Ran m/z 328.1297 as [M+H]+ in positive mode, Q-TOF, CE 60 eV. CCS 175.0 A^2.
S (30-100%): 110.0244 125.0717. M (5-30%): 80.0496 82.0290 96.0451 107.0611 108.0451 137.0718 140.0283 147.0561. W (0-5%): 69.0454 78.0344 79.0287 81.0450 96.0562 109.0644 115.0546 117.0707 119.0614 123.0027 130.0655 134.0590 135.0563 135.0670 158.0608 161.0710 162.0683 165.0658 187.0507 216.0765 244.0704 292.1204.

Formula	C17H17N3O4
Smiles	Cc1ccc(O)c(NC(=O)CN2C(=O)C3C4C=CC(C4)C3C2=O)n1
